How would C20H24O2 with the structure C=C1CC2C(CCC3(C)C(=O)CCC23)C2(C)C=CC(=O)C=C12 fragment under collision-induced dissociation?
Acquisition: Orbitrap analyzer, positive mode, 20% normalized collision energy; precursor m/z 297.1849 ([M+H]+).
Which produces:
mass: 93.0696, 97.0645, 105.0696, 107.0852, 121.0645, 121.1009, 131.0852, 135.0801, 145.1009, 147.0802, 147.1165, 149.0958, 163.1113, 171.1164, 185.0959, 189.1271, 239.1427, 279.1740, 297.1847
I(rel): 15.7, 9.1, 12.5, 12.3, 27.9, 87.8, 13.9, 19.4, 27.8, 13.3, 8.6, 100.0, 11.5, 11.5, 16.6, 9.5, 8.4, 49.2, 72.6
ion: C7H9+, C6H9O+, C8H9+, C8H11+, C8H9O+, C9H13+, C10H11+, C9H11O+, C11H13+, C10H11O+, C11H15+, C10H13O+, C11H15O+, C13H15+, C13H13O+, C13H17O+, C17H19O+, C20H23O+, C20H25O2+
